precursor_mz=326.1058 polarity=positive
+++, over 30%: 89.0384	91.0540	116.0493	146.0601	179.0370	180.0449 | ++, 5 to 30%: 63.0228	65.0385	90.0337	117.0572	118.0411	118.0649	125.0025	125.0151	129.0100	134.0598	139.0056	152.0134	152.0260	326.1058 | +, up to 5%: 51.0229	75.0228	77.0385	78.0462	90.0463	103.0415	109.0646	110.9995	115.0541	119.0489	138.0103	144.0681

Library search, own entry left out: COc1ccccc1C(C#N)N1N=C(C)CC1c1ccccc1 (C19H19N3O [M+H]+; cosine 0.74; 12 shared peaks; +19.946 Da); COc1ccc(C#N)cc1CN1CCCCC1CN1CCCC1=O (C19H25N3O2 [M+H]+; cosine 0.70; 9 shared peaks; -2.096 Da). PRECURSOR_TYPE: [M+H]+. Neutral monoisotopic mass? 325.0982. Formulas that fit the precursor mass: C18H16ClN3O (+1.0 ppm), C13H21F2NO2S2 (+1.1 ppm), C7H19Cl2F2N7O (-3.4 ppm); 28 CHNOPSFCl formulas within 5 ppm. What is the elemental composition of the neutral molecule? C18H16ClN3O. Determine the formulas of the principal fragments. 146.0601 C9H8NO+, 91.0540 C7H7+, 89.0384 C7H5+. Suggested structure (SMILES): COc1ccccc1C(C#N)N1CCC(c2ccc(Cl)cc2)=N1. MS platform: Orbitrap ID-X, MSn scans merged into one pseudo-MS2. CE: stepped or merged NCE 15/20/40/60.
